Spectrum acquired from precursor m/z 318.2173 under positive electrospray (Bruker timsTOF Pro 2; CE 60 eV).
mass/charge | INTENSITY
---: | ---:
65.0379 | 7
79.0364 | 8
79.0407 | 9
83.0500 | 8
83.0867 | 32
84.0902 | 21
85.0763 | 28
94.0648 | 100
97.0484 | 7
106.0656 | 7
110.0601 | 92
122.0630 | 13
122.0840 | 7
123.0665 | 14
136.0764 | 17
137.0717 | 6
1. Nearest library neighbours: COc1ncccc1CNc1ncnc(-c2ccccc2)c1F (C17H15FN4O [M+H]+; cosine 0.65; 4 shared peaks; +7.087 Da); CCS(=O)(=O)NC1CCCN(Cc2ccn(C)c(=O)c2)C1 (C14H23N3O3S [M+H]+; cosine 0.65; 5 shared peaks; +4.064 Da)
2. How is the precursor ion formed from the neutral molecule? [M+H]+
3. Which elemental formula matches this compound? C18H27N3O2
4. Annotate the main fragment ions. 110.0601 C6H8NO+; 94.0648 C6H8N+; 83.0867 C6H11+
5. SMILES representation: Cn1ccc(CN2CCN(C(=O)C3CCCCC3)CC2)cc1=O
